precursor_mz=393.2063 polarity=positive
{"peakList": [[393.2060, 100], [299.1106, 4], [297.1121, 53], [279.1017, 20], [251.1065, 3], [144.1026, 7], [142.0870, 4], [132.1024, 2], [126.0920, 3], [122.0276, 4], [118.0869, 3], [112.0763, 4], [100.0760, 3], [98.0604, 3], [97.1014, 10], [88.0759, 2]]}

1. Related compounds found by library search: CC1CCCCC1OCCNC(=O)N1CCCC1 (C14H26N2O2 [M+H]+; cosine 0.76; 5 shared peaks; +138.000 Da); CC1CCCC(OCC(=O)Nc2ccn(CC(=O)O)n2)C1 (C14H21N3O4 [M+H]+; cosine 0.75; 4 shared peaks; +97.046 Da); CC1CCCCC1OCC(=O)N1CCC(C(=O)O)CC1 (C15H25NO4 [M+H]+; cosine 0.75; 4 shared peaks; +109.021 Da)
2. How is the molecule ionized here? [M+H]+
3. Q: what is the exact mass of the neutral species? 392.1981
4. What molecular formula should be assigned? C17H32N2O6S
5. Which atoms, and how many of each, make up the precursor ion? C17H33N2O6S+
6. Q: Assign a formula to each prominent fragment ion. 297.1121 C10H21N2O6S+; 279.1017 C10H19N2O5S+; 144.1026 C7H14NO2+; 122.0276 C3H8NO2S+; 97.1014 C7H13+
7. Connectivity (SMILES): CC1CCCCC1OCCN1CCOC(CN(CC(=O)O)S(C)(=O)=O)C1
8. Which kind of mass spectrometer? Bruker timsTOF Pro 2
9. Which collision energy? stepped 20/40/60 eV
10. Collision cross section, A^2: 191.9
